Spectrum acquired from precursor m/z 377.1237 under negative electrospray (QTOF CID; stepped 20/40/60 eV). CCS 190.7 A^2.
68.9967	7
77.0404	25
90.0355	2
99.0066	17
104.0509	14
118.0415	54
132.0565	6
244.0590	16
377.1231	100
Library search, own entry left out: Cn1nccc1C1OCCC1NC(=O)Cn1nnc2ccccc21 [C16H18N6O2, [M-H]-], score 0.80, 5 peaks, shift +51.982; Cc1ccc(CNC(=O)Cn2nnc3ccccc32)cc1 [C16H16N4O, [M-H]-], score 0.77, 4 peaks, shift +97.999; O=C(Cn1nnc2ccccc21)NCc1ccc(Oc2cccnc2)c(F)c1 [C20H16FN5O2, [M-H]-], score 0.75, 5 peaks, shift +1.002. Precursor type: [M-H]-. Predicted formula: C18H17F3N4O2. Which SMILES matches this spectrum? O=C(Cn1nnc2ccccc21)NCc1ccc(COCC(F)(F)F)cc1.
